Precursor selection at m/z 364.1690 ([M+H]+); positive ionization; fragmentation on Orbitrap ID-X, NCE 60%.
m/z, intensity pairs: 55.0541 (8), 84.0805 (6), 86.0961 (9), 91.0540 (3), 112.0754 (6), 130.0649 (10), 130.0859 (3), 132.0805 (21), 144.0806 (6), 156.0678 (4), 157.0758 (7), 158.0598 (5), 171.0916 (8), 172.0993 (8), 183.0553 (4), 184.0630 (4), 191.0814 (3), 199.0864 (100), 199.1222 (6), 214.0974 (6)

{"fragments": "199.0864 C12H11N2O+; 171.0916 C11H11N2+; 86.0961 C5H12N+", "formula": "C18H25N3O3S", "rdbe": "8", "groups": "amide; sulfone; benzene ring; pyrazole", "smiles": "Cc1ccccc1-n1ncc(C(=O)N(C)CC(C)(C)S(C)(=O)=O)c1C"}
